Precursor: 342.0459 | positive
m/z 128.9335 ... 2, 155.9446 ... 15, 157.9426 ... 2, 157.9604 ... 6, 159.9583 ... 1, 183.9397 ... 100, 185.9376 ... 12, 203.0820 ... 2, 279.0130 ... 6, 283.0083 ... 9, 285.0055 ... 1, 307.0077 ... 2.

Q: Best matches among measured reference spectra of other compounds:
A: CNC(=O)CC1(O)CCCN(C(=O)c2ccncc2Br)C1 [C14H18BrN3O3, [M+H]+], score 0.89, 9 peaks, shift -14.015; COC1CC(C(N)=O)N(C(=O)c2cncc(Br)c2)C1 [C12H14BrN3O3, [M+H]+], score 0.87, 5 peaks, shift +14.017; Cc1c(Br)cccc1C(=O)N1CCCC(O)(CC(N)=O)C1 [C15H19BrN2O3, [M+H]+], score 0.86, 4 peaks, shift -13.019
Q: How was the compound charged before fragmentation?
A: [M+H]+
Q: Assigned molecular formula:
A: C13H16BrN3O3
Q: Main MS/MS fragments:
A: 283.0083 C11H12BrN2O2+, 279.0130 C12H12BrN2O+, 183.9397 C6H3BrNO+, 157.9604 C5H5BrN+, 155.9446 C5H3BrN+
Q: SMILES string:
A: NC(=O)CC1(O)CCCN(C(=O)c2ccncc2Br)C1
Q: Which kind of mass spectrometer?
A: Bruker timsTOF Pro 2
Q: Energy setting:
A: 40 eV
Q: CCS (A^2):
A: 166.4
